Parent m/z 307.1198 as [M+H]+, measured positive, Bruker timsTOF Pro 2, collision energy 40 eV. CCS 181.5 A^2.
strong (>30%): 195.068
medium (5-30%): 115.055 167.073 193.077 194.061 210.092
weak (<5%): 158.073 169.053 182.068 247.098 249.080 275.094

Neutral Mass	306.1117
Precursor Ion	C17H15N4O2+
Fragments	247.098 C15H11N4+; 210.092 C14H12NO+; 194.061 C13H8NO+; 167.073 C12H9N+; 115.055 C9H7+
Formula	C17H14N4O2
Rdbe	13
Groups	methoxy, benzene ring
Smiles	COc1ccc2ccccc2c1-c1cc(Cn2cncn2)on1
Name	1-{[3-(2-methoxynaphthalen-1-yl)-1,2-oxazol-5-yl]methyl}-1H-1,2,4-triazole
